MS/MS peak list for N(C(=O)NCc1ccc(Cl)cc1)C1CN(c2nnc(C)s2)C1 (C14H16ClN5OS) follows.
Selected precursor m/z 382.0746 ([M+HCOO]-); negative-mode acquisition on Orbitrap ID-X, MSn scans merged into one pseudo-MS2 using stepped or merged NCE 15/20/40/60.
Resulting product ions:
(41.998,13%) CNO-,(44.998,44%),(55.030,4%) C2H3N2-,(57.975,9%),(74.007,12%),(96.057,10%) C4H6N3-,(113.005,7%) C3H3N3S-,(128.029,3%) C4H6N3S-,(169.055,33%) C6H9N4S-,(195.034,4%) C7H7N4OS-,(336.068,100%) C14H15ClN5OS-,(382.074,7%)
